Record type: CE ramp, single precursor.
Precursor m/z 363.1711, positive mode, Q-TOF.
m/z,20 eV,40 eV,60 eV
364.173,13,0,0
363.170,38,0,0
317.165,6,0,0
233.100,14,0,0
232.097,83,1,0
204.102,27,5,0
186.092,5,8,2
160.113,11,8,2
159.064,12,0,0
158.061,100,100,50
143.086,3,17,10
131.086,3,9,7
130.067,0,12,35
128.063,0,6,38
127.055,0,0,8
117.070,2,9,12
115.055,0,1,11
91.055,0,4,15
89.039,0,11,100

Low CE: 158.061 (C10H8NO+) most intense. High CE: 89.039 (C7H5+) most intense.
Determine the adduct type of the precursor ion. [M+H]+
Major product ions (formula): 232.097 C13H14NO3+; 204.102 C12H14NO2+; 160.113 C11H14N+; 158.061 C10H8NO+; 143.086 C11H11+; 130.067 C9H8N+; 128.063 C10H8+; 117.070 C9H9+
Identify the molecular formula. C22H22N2O3
What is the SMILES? C1CN(C(=O)c2cc3ccccc3n2C)CCC1(C(=O)O)c1ccccc1
